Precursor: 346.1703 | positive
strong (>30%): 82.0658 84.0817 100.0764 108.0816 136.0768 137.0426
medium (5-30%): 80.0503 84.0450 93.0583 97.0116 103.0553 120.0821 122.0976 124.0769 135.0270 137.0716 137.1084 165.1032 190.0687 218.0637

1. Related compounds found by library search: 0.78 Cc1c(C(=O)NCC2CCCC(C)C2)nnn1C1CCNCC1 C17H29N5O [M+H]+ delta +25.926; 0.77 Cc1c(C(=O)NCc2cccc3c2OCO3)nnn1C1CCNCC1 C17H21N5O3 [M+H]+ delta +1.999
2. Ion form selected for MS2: [M+H]+
3. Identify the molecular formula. C17H23N5OS
4. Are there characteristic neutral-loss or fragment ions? 84.0817 = tetrahydropyridinium (piperidine type)
5. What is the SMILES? C1CCC(c2cccs2)N1C(=O)c1nnn(C2CCNCC2)c1C
6. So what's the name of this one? 4-{5-methyl-4-[2-(thiophen-2-yl)pyrrolidine-1-carbonyl]-1H-1,2,3-triazol-1-yl}piperidine
7. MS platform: Bruker timsTOF Pro 2
8. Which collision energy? 40 eV
9. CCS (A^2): 182.6
